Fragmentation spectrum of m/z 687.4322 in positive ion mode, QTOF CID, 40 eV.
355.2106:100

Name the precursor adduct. [2M+Na]+. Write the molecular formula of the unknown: C18H28N4O2.
